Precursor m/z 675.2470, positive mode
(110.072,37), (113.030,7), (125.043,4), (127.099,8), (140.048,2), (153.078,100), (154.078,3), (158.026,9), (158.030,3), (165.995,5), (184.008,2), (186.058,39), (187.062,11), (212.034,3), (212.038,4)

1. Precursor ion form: [2M+H]+
2. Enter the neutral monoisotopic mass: 337.1209
3. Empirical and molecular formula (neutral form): C14H19N5O3S
4. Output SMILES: CCOC(=O)c1sc(NC(=O)NCCCc2nc[nH]n2)cc1C
5. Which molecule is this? ethyl 3-methyl-5-({[3-(1H-1,2,4-triazol-3-yl)propyl]carbamoyl}amino)thiophene-2-carboxylate
6. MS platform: Bruker timsTOF Pro 2
7. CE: 60 eV
8. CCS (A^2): 244.6
